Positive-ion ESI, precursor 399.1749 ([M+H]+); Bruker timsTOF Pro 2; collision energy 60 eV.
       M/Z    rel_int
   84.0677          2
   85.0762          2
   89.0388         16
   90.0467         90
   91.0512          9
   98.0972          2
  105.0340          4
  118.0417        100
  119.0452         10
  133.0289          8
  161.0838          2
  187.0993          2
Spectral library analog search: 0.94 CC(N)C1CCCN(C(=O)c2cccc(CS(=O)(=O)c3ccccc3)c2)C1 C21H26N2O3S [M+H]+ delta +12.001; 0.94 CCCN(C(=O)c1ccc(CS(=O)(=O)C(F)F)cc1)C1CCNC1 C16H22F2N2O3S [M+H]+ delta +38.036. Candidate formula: C22H26N2O3S. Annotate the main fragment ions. 118.0417 C8H6O+, 105.0340 C7H5O+, 90.0467 C7H6+, 89.0388 C7H5+. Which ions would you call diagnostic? 105.0340 = benzoyl. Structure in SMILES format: O=C(c1ccc(CS(=O)(=O)c2ccccc2)cc1)N1CCN(CC2CC2)CC1.
